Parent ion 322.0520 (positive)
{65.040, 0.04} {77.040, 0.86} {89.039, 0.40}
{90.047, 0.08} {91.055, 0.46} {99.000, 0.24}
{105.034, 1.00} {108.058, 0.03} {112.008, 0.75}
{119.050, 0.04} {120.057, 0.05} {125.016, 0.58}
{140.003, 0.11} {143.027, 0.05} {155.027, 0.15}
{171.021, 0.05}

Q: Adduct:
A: [M+H]+
Q: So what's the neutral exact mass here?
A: 321.0438
Q: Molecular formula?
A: C12H16ClNO5S
Q: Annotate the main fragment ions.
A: 125.016 C7H6Cl+; 105.034 C7H5O+; 77.040 C6H5+
Q: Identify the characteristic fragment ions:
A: 125.016 = chlorobenzyl; 77.040 = phenyl
Q: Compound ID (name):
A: 2-(N-methyl-5-chloro-4-methoxy-2-methylbenzenesulfonamido)propanoic acid
Q: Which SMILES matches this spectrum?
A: COc1cc(C)c(S(=O)(=O)N(C)C(C)C(=O)O)cc1Cl
Q: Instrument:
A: Bruker timsTOF Pro 2
Q: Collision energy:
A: 60 eV
Q: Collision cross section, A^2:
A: 166.6
